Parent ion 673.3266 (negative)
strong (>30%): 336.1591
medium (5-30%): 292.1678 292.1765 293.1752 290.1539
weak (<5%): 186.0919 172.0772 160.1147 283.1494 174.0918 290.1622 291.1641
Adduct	[2M-H]-
Formula	C21H23NO3
Rdbe	11
Groups	carboxylic acid; amide; benzene ring; piperidine
Smiles	Cc1ccc(C(=O)N2CCC(c3ccccc3C(=O)O)CC2)cc1C
Instrument	Bruker timsTOF Pro 2
Collision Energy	40 eV
Ccs	266.7
